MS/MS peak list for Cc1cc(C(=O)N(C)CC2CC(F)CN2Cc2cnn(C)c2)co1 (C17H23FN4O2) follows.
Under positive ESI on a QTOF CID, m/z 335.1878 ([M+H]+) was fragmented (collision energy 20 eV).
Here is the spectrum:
WEAK (≤ 5 %): 239.120
MEDIUM (5–30 %): 203.082 253.135 304.146
STRONG (> 30 %): 95.061 335.188
Ion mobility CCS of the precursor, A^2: 175.9
